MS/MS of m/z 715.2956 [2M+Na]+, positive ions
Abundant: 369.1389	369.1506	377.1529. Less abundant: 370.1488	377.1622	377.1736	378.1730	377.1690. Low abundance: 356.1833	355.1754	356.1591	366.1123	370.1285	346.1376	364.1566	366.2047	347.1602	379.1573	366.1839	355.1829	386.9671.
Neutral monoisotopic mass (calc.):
346.1529
Best-fit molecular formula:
C18H22N2O5
Instrument:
Bruker timsTOF Pro 2
Collision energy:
40 eV
CCS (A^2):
259.6
